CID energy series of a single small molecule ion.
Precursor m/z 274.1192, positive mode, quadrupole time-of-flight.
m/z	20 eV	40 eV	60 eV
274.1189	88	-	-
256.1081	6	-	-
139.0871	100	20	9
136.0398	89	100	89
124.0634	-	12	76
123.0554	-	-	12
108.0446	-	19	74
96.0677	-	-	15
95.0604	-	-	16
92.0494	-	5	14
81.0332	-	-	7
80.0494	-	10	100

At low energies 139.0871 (C7H11N2O+) dominates the spectrum; 80.0494 (C5H6N+) does so at high energies.
- How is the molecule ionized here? [M+H]+
- Write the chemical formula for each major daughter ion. 139.0871 C7H11N2O+, 136.0398 C7H6NO2+, 124.0634 C6H8N2O+, 123.0554 C6H7N2O+, 108.0446 C6H6NO+, 96.0677 C5H8N2+, 95.0604 C5H7N2+, 92.0494 C6H6N+
- Anyone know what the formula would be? C14H15N3O3
- Please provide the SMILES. COc1ccc(C)nc1NC(=O)c1ccc(C)[nH]c1=O
